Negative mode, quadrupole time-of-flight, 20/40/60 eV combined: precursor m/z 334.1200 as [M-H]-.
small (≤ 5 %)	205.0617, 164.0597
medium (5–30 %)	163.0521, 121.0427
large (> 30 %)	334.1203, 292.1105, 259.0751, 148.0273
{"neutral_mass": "335.1270", "precursor_ion": "C19H16N3O3-", "fragments": "292.1105 C17H14N3O2-; 163.0521 C8H7N2O2-", "neutral_losses": "C2H2O (ketene) to 292.1105", "formula": "C19H17N3O3", "rdbe": "13", "groups": "amide, methoxy, benzene ring, pyridine", "smiles": "COc1ccc(NC(C)=O)c(NC(=O)c2cccc3cccnc23)c1"}
